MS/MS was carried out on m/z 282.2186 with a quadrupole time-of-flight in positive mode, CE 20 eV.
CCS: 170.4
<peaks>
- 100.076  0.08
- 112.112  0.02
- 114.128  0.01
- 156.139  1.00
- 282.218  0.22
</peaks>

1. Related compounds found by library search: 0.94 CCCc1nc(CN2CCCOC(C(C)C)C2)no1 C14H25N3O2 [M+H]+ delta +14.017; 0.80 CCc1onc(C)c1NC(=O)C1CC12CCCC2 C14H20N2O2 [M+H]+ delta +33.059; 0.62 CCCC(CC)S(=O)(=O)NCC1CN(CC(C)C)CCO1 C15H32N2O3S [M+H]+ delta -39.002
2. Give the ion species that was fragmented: [M+H]+
3. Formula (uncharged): C15H27N3O2
4. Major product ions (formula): 156.139 C9H18NO+; 100.076 C5H10NO+
5. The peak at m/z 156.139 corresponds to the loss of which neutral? C6H10N2O
6. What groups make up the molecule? tertiary amine
7. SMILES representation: CC(C)C1CN(Cc2noc(C(C)(C)C)n2)CCCO1
